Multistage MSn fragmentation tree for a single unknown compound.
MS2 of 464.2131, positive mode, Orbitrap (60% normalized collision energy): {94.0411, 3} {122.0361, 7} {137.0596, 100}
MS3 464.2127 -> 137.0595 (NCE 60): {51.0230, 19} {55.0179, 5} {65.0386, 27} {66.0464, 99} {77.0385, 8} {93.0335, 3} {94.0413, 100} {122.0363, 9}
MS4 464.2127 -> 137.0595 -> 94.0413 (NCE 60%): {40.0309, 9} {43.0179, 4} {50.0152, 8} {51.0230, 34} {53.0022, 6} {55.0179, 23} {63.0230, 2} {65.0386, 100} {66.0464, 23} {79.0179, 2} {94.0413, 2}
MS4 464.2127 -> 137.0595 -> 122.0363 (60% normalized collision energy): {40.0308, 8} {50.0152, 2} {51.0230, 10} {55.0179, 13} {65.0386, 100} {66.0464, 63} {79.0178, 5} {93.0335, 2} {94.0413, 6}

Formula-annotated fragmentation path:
C20H34NO11+ -(C12H25NO9)-> C8H9O2+ -(C2H3O)-> C6H6O+
C20H34NO11+ -(C12H25NO9)-> C8H9O2+ -(CH3)-> C7H6O2+
adduct	[M+NH4]+
formula	C20H30O11
smiles	CCC(C)(O)C(O)C(=O)OCc1ccc(OC2OC(CO)C(O)C(O)C2O)c(OC)c1
